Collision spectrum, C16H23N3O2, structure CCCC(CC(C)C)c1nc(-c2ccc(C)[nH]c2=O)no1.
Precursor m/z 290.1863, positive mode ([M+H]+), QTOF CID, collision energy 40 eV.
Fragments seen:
small peaks, <5% at m/z 71.087, 122.072.
mid-size peaks, 5-30% at m/z 95.062, 105.046, 123.056, 132.056.
big peaks, >30% at m/z 150.067.
